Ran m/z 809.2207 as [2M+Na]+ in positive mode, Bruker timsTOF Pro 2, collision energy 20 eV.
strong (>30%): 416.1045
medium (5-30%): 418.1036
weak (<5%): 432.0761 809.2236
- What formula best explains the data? C21H19N3O3S
